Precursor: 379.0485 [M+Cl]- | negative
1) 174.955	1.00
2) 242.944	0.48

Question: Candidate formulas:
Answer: C18H14F2N2OS (-1.1 ppm), C12H22ClFN2O2S2 (-1.2 ppm), C12H13F5N2O4 (-1.3 ppm), C14H21N2O2PS2 (+2.6 ppm), C14H17ClF4O3 (-3.3 ppm); 54 CHNOPSFCl formulas within 5 ppm
Question: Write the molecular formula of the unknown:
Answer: C18H14F2N2OS
Question: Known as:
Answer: 3,5-DIFLUORO-N-{[4-(4-METHYL-1,3-THIAZOL-2-YL)PHENYL]METHYL}BENZAMIDE
Question: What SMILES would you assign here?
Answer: Cc1csc(-c2ccc(CNC(=O)c3cc(F)cc(F)c3)cc2)n1
Question: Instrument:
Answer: Orbitrap ID-X
Question: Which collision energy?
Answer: stepped or merged NCE 15/20/60
